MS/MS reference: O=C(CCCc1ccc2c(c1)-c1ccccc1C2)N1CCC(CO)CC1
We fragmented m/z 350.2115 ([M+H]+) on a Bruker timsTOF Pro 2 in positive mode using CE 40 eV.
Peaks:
(235.113,490) C17H15O+; (217.101,379) C17H13+; (207.117,124) C16H15+; (202.079,66) C16H10+; (193.102,191) C15H13+; (192.094,54) C15H12+; (184.134,413) C10H18NO2+; (179.086,559) C14H11+;
(178.079,56) C14H10+; (142.086,43) C7H12NO2+; (116.107,999) C6H14NO+; (98.096,209) C6H12N+
CCS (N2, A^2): 188.2
